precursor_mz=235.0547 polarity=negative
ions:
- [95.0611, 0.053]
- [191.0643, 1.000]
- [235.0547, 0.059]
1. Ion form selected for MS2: [M-H]-
2. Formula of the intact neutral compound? C11H12N2O2S
3. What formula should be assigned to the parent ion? C11H11N2O2S-
4. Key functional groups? carboxylic acid, thiophene, pyrazole
5. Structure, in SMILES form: O=C(O)c1cc(Cn2nc(C)cc2C)cs1
6. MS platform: Orbitrap ID-X
7. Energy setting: NCE 15
